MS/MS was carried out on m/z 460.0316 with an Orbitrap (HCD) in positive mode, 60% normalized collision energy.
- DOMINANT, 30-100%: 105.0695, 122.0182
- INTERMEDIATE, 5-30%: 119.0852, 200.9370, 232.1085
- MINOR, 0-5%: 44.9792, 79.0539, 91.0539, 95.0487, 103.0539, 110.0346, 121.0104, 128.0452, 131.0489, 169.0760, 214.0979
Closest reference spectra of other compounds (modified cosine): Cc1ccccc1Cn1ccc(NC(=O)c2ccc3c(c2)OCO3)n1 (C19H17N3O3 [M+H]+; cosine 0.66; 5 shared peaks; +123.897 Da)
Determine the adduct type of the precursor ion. [M+H]+
Exact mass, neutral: 459.0252
MolecularFormula: C20H18BrN3O3S
Which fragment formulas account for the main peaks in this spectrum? 232.1085 C12H14N3O2+, 214.0979 C12H12N3O+, 200.9370 C7H6BrS+, 122.0182 C7H6S+, 105.0695 C8H9+
If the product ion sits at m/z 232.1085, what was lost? C8H5BrOS
What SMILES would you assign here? c1cc(SCC(=O)Nc2cn(CCc3ccccc3)nc2C(=O)O)ccc1Br
